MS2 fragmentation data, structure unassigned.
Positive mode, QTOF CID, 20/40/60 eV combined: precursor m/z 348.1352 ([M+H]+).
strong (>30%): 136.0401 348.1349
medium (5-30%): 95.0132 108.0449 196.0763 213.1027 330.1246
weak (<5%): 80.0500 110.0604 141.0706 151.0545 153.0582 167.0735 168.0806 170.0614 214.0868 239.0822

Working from [M+H]+: M = 348.1352 - 1.0073 = 347.1279 Da.
How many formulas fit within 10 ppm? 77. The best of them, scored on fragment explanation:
C17H18FN3O4 -0.6 ppm, 100%
C11H19FN7O3P +2.4 ppm, 100%
C20H17N3O3 +2.7 ppm, 100%
C10H15F2N9O3 +3.8 ppm, 100%
Coverage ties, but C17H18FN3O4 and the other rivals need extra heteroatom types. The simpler C20H17N3O3 is right (+2.7 ppm; RDBE 14).
Candidate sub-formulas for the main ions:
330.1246 C20H16N3O2+, loss of water (H2O)
239.0822 C14H11N2O2+, loss of C6H7NO
213.1027 C13H13N2O+, loss of C7H5NO2
196.0763 C13H10NO+, loss of C7H8N2O2
136.0401 C7H6NO2+, loss of C13H12N2O
110.0604 C6H8NO+, loss of C14H10N2O2
108.0449 C6H6NO+, loss of C14H12N2O2
Solution: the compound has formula C20H17N3O3 and SMILES c1c(C(=O)Nc2cccc(-c3ccc4c(c3)CCO4)n2)ccc(=O)n1C.
